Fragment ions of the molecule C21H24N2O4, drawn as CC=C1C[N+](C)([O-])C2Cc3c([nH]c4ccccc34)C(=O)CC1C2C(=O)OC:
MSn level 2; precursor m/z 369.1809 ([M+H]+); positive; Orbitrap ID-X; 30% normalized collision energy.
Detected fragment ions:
# Abundant [over 30%]
130.0651 [C9H8N+] 180.1022 [C10H14NO2+] 234.1280 [C17H16N+] 248.1072 [C17H14NO+] 262.1228 [C18H16NO+] 290.1182 [C19H16NO2+] 294.1494 [C19H20NO2+] 322.1444 [C20H20NO3+] 369.1811 [C21H25N2O4+]
# Less abundant [5 to 30%]
136.0756 [C8H10NO+] 138.0914 [C8H12NO+] 214.0867 [C13H12NO2+] 220.1124 [C16H14N+] 236.0710 [C15H10NO2+] 272.1077 [C19H14NO+] 280.1339 [C18H18NO2+]
